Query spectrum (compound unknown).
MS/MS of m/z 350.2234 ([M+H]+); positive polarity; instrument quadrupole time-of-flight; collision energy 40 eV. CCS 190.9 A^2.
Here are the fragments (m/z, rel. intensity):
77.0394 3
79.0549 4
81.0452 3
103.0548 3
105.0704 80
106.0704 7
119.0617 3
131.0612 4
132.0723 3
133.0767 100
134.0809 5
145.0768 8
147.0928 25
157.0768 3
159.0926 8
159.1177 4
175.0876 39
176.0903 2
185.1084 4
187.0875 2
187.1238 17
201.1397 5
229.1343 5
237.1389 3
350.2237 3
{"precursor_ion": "C22H28N3O+", "formula": "C22H27N3O", "rdbe": "11", "smiles": "Cc1cccc(CNC(=O)C2C3CCC2(c2ccnn2C2CCC2)C3)c1", "name": "1-(1-cyclobutyl-1H-pyrazol-5-yl)-N-[(3-methylphenyl)methyl]bicyclo[2.1.1]hexane-5-carboxamide"}
